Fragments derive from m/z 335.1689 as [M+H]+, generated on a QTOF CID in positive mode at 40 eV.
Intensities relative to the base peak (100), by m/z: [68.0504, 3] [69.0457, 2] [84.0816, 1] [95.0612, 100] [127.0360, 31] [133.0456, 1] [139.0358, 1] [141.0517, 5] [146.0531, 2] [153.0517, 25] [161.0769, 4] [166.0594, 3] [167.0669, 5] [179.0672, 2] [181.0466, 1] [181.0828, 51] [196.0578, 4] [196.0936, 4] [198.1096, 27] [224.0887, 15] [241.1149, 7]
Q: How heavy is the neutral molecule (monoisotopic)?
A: 334.1605
Q: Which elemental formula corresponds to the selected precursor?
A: C17H21F2N4O+
Q: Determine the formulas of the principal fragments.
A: 224.0887 C12H12F2NO+, 198.1096 C11H14F2N+, 181.0828 C11H11F2+, 153.0517 C9H7F2+, 127.0360 C7H5F2+
Q: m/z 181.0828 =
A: C11H11F2+
Q: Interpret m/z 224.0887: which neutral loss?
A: C5H9N3
Q: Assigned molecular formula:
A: C17H20F2N4O
Q: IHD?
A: 9
Q: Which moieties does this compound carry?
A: urea; benzene ring; piperidine; pyrazole; aryl fluoride
Q: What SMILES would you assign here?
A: CC(NC(=O)N1CCC(c2ccc(F)c(F)c2)CC1)c1cn[nH]c1
